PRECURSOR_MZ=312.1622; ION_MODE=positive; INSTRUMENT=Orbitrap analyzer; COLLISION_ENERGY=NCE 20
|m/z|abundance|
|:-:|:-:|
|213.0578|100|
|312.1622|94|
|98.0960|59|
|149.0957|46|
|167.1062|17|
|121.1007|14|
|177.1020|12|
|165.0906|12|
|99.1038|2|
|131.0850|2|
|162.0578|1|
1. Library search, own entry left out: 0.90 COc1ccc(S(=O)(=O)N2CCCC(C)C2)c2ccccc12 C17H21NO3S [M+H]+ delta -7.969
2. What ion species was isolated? [M+H]+
3. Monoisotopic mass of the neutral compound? 311.1555
4. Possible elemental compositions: C11H26ClN5OS (+0.8 ppm), C16H25NO3S (-1.9 ppm), C9H25N7OS2 (-4.1 ppm), C16H23ClFN3 (-4.9 ppm); 11 CHNOPSFCl formulas within 5 ppm
5. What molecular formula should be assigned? C16H25NO3S
6. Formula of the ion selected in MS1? C16H26NO3S+
7. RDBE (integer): 5
8. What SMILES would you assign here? COc1c(C)cc(S(=O)(=O)N2CCCCCC2)c(C)c1C
